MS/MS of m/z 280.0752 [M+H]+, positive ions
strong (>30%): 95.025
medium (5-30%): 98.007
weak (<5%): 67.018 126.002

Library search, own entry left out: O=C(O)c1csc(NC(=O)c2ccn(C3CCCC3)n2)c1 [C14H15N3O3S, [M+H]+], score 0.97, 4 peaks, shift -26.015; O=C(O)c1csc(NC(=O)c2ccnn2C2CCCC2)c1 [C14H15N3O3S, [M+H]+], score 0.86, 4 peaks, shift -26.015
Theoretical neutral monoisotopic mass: 279.0678
Neutral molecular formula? C12H13N3O3S
Suggested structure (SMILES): CCCn1nccc1C(=O)Nc1cc(C(=O)O)cs1
Instrument: Bruker timsTOF Pro 2
CE: 60 eV
CCS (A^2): 167.1
